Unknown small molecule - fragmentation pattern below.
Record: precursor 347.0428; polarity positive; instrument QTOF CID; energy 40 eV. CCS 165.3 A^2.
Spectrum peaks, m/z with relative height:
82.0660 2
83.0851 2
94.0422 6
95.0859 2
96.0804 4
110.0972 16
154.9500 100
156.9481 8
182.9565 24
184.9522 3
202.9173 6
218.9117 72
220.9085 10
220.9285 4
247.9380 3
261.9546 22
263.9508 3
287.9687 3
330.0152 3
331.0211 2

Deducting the [M+H]+ adduct from the precursor gives 347.0428 - 1.0073 = 346.0355 Da.
Elemental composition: C13H19BrN2O2S, +1.3 ppm, RDBE 5.
Product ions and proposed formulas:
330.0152 C13H17BrNO2S+, loss of ammonia (H3N)
287.9687 C10H11BrNO2S+, loss of C3H9N
261.9546 C8H9BrNO2S+, loss of C5H11N
220.9285 C6H6BrO2S+, loss of C7H14N2
218.9117 C6H4BrO2S+, loss of C7H16N2
202.9173 C6H4BrOS+, loss of C7H16N2O
154.9500 C6H4Br+, loss of C7H16N2O2S
110.0972 C7H12N+, loss of C6H8BrNO2S
96.0804 C6H10N+, loss of C7H10BrNO2S
Interpreted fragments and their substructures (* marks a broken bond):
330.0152 *C(C)C1CCCN(S(=O)(=O)c2ccccc2Br)C1
287.9687 *CCCN(C*)S(=O)(=O)c1ccccc1Br
220.9285 *S(=O)(=O)c1ccccc1Br
218.9117 *S(=O)(=O)c1ccccc1Br
Spectrum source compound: CC(N)C1CCCN(S(=O)(=O)c2ccccc2Br)C1, C13H19BrN2O2S.
